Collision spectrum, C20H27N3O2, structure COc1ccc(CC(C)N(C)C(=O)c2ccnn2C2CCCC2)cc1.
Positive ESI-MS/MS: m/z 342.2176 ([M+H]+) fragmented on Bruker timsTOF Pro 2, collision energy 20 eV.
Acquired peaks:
# + (0-5%)
121.065
# ++ (5-30%)
126.067	274.156	342.218
# +++ (30-100%)
149.097
Collision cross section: 177.7
